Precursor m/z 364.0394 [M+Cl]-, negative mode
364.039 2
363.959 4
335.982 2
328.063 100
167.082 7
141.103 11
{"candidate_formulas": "C17H12FNO5 (+0.1 ppm), C14H17Cl2N3O2 (+0.7 ppm), C8H14F3N7S2 (-1.3 ppm), C11H21FNO3PS2 (+4.7 ppm); 41 CHNOPSFCl formulas within 5 ppm", "formula": "C14H17Cl2N3O2", "fragments": "328.063 C14H16Cl2N3O2-, 167.082 C8H11N2O2-, 141.103 C7H13N2O-", "smiles": "O=C(NNC(=O)C1CCCCC1)Nc1ccc(Cl)c(Cl)c1", "instrument": "Orbitrap ID-X", "collision_energy": "NCE 15"}
